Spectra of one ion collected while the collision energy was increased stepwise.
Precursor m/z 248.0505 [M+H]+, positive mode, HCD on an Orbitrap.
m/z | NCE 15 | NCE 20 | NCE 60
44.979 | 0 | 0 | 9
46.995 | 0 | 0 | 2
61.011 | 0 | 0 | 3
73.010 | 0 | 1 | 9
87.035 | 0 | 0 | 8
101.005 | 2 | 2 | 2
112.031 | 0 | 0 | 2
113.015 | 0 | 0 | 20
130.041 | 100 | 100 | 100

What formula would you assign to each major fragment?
130.041 C4H5FN3O+; 113.015 C4H2FN2O+
Formula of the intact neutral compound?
C8H10FN3O3S
Annotated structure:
Nc1nc(=O)n(C2CSC(CO)O2)cc1F
Which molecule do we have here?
Emtricitabine
